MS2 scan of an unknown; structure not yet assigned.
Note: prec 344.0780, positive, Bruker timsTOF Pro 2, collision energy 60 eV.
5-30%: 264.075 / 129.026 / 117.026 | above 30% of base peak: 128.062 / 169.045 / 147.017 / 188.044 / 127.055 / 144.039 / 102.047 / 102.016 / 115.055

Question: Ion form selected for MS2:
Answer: [M+H]+
Question: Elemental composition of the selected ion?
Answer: C15H14ClF3N3O+
Question: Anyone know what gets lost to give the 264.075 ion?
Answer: C2H5ClO
Question: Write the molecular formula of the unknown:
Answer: C15H13ClF3N3O
Question: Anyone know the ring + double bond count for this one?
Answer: 9
Question: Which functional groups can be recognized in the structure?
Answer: aniline nitrogen; benzene ring; morpholine; pyrimidine; trifluoromethyl; aryl chloride
Question: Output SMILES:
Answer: c1(Cl)cccc(C2CN(c3nccc(C(F)(F)F)n3)CCO2)c1
